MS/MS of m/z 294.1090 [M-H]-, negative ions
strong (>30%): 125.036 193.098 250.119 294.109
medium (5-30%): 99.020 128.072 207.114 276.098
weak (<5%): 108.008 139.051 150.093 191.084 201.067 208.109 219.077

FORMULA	C13H17N3O5
PRECURSOR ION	C13H16N3O5-
FRAGMENTS	276.098 C13H14N3O4-, 250.119 C12H16N3O3-, 125.036 C5H5N2O2-
SMILES	Cn1c(=O)ccn(CC(=O)N2CCCCC2C(=O)O)c1=O
NAME	1-[2-(3-methyl-2,4-dioxo-1,2,3,4-tetrahydropyrimidin-1-yl)acetyl]piperidine-2-carboxylic acid
INSTRUMENT	Bruker timsTOF Pro 2
COLLISION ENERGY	20 eV
CCS	169.3
